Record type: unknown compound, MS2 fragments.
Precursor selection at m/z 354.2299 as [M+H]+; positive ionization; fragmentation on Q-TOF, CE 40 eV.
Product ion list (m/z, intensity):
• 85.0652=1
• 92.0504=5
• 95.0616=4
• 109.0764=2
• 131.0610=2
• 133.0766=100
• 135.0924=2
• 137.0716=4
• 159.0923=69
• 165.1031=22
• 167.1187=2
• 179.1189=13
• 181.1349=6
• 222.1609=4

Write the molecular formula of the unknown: C20H27N5O
Canonical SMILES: CC(NCC1CCCOC1c1ccnn1C)c1nc2ccccc2n1C
